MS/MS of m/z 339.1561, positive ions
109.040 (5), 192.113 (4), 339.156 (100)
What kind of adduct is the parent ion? [M+H]+. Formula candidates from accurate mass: C17H18N6O2 (-0.9 ppm), C12H19ClN10 (+1.6 ppm), C14H27O7P (-1.8 ppm); 27 CHNOPSFCl formulas within 5 ppm. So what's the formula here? C17H18N6O2. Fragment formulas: 192.113 C10H14N3O+, 109.040 C5H5N2O+. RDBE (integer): 12. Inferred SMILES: c1(-c2ccncc2)noc(C2CCCCN2C(=O)c2ccnn2C)n1. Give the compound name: 4-{5-[1-(1-METHYL-1H-PYRAZOLE-5-CARBONYL)PIPERIDIN-2-YL]-1,2,4-OXADIAZOL-3-YL}PYRIDINE. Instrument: Orbitrap ID-X. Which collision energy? 20% (normalized).
